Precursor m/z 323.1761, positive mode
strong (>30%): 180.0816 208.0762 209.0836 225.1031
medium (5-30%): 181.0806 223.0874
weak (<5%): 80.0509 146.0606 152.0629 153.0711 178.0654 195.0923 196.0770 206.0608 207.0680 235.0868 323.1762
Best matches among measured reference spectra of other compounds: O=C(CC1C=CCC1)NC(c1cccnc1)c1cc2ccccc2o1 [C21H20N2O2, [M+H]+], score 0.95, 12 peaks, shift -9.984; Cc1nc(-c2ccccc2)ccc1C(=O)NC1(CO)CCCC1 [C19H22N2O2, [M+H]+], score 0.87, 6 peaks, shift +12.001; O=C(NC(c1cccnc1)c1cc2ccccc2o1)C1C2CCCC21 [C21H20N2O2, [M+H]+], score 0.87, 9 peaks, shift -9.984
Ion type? [M+H]+
Formulas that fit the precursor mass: C20H22N2O2 (+2.2 ppm), C19H27ClO2 (-3.5 ppm), C17H26N2O2S (-8.3 ppm); 28 CHNOPSFCl formulas within 10 ppm
Based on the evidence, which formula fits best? C20H22N2O2
Fragment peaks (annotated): 225.1031 C14H13N2O+, 223.0874 C14H11N2O+, 209.0836 C14H11NO+, 208.0762 C14H10NO+, 180.0816 C13H10N+
What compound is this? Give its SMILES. CCC(CC)C(=O)NC(c1cccnc1)c1cc2ccccc2o1
Instrument: Bruker timsTOF Pro 2
CE: 40 eV
Collision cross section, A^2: 187.7
